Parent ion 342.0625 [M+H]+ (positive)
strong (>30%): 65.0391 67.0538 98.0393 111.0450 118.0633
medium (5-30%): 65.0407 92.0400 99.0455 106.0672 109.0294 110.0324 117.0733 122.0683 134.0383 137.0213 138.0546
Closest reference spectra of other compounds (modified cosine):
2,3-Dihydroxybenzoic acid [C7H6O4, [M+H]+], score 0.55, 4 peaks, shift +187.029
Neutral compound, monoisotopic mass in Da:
341.0545
What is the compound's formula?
C12H14F3NO5S
Formula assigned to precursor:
C12H15F3NO5S+
What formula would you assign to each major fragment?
137.0213 C5H4F3O+, 110.0324 C4H5F3+, 99.0455 C5H7O2+, 67.0538 C5H7+, 65.0391 C5H5+
SMILES:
Cc1cc(S(=O)(=O)N2CC(C(=O)O)C(C(F)(F)F)C2)c(C)o1
Which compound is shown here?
(3S,4S)-1-[(2,5-dimethylfuran-3-yl)sulfonyl]-4-(trifluoromethyl)pyrrolidine-3-carboxylic acid
Instrument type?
Bruker timsTOF Pro 2
Energy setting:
60 eV
CCS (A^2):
163.1
